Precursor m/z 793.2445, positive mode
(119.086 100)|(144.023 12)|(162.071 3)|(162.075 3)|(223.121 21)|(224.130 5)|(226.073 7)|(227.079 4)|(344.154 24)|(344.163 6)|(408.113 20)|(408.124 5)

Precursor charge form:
[2M+Na]+
Which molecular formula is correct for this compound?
C20H20FN3O2S
Formula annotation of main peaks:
144.023 C4H6N3OS+
Structural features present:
sulfone, benzene ring, aryl fluoride
Known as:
4-cyclopropyl-3-[(2,5-dimethylphenyl)methanesulfonyl]-5-(2-fluorophenyl)-4H-1,2,4-triazole
Please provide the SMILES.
Cc1ccc(C)c(CS(=O)(=O)c2nnc(-c3ccccc3F)n2C2CC2)c1
Instrument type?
Bruker timsTOF Pro 2
Energy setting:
60 eV
CCS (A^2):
267.7
